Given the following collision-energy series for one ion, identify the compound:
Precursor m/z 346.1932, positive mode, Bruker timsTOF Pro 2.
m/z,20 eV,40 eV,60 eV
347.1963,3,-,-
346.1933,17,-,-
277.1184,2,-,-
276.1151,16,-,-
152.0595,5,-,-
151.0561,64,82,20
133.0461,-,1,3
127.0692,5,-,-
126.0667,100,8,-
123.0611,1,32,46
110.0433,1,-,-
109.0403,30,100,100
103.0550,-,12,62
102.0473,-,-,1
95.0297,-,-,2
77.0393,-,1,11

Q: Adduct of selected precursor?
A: [M+H]+
Q: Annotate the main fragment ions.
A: 276.1151 C14H15FN3O2+, 151.0561 C9H8FO+, 126.0667 C5H8N3O+, 123.0611 C8H8F+
Q: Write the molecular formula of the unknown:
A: C19H24FN3O2
Q: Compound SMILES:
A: CCC(CC)n1nc(C)cc1C(=O)NC1CCOc2ccc(F)cc21
